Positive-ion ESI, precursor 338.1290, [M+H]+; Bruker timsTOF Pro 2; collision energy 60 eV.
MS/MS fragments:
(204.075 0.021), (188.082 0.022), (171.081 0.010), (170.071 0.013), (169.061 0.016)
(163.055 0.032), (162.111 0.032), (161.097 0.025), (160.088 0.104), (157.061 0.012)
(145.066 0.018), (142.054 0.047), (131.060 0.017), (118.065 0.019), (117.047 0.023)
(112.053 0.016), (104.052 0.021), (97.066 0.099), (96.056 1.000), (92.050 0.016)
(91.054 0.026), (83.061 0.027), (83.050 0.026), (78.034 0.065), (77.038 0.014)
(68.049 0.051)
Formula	C14H19N5O3S
Smiles	Cn1ncnc1COc1ccc(S(=O)(=O)N2CCC(N)C2)cc1
